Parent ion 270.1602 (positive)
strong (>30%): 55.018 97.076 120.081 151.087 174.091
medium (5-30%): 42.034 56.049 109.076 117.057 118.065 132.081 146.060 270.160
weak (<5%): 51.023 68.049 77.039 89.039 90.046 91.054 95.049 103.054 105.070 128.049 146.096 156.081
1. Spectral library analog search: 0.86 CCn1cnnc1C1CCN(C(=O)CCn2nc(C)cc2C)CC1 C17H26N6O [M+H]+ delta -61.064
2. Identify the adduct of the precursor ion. [M+H]+
3. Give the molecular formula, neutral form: C16H19N3O
4. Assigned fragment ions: 174.091 C11H12NO+, 151.087 C8H11N2O+, 97.076 C5H9N2+
5. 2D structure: N1(C(=O)CCn2nc(C)cc2C)CCc2ccccc21
6. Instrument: Orbitrap ID-X, MSn scans merged into one pseudo-MS2
7. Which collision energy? NCE 15/20/30/40/60 merged
